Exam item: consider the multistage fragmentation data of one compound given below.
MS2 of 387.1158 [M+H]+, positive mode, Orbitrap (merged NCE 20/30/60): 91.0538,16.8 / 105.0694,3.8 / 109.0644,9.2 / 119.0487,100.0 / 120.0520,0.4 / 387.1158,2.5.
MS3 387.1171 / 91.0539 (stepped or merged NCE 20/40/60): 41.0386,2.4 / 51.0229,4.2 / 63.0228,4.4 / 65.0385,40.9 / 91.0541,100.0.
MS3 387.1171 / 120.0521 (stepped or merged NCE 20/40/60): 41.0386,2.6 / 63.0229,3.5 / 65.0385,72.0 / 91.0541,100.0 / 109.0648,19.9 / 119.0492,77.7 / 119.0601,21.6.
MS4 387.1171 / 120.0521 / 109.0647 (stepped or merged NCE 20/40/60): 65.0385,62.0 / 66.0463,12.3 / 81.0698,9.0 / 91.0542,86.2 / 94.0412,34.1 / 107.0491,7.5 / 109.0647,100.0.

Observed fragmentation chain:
C23H19N2O2S+, minus C16H12N2O2S gives C7H7+
- Suggest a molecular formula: C23H18N2O2S
- Structure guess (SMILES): Cc1ccc(C(=O)CSc2nccn(-c3cccc4ccccc34)c2=O)cc1
